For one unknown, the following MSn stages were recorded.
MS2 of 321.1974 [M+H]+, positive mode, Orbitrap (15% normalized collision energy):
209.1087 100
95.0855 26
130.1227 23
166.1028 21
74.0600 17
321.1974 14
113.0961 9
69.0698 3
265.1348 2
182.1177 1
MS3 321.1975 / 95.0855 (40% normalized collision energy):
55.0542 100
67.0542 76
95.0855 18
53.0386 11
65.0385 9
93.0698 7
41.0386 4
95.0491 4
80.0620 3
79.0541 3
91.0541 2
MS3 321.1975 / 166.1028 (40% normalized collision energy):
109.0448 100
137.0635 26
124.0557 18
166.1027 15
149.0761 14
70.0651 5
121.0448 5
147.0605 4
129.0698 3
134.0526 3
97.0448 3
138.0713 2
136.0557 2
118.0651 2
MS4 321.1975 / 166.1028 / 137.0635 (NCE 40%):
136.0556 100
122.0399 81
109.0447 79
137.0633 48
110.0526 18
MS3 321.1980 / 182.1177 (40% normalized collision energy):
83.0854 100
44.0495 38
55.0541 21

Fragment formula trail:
C18H26FN2O2+, minus C11H15FN2O2 gives C7H11+
C18H26FN2O2+, minus C8H13NO2 gives C10H13FN+, minus C2H5 gives C8H8FN+
C18H26FN2O2+, minus C8H10FN gives C10H16NO2+
So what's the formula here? C18H25FN2O2
Annotation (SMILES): CC1(C)CC(NC(=O)NCC2(c3ccc(F)cc3)CC2)CCO1
